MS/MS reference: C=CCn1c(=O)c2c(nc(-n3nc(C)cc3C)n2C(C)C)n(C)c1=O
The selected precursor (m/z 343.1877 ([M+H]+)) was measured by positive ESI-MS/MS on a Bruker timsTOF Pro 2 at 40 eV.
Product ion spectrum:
[134.0722, 36],[149.0831, 37],[163.0986, 99],[189.1014, 33],[190.1095, 63],[217.0965, 87],[260.1020, 100],[301.1408, 55]
CCS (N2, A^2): 185.9
